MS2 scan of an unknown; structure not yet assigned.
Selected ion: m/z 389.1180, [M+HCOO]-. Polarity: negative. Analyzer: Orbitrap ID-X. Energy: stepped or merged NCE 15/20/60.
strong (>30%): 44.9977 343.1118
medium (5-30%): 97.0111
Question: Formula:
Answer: C18H20N2O3S
Question: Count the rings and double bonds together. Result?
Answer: 10
Question: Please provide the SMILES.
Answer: C(=O)(Cc1cccs1)NCC1CC(=O)N(c2ccc(OC)cc2)C1
